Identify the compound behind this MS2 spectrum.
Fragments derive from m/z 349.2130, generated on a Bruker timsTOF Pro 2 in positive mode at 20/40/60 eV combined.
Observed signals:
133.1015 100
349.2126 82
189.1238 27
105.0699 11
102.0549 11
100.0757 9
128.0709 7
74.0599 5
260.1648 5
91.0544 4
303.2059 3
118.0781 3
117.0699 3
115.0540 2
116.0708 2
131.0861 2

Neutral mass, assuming [M+H]+: 349.2130 - 1.0073 = 348.2057 Da.
Formula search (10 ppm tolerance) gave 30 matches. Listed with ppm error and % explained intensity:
C19H28N2O4 +2.3 ppm, 100%
C13H29N6O3P +5.3 ppm, 96%
C12H25FN8O3 +6.8 ppm, 96%
C14H26F2N6O2 -8.1 ppm, 83%
In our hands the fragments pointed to C19H28N2O4: +2.3 ppm, RDBE 7.
Reading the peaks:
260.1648 C16H22NO2+, loss of C3H7NO2
189.1238 C8H17N2O3+, loss of C11H12O
133.1015 C10H13+, loss of C9H16N2O4
128.0709 C6H10NO2+, loss of C13H19NO2
105.0699 C8H9+, loss of C11H20N2O4
102.0549 C4H8NO2+, loss of C15H21NO2
100.0757 C5H10NO+, loss of C14H19NO3; methylene-morpholinium
91.0544 C7H7+, loss of C12H22N2O4; benzyl/tropylium
74.0599 C3H8NO+, loss of C16H21NO3
Substructure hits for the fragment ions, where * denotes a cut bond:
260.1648 *CC1CN(C(=O)Cc2c(C)cc(C)cc2C)CCO1
189.1238 *N1CCOC(CN(C)CC(=O)O)C1
133.1015 *Cc1c(C)cc(C)cc1C
102.0549 *CN(C)CC(=O)O
Compound: C1CN(C(=O)Cc2c(C)cc(C)cc2C)CC(CN(C)CC(=O)O)O1; Formula: C19H28N2O4
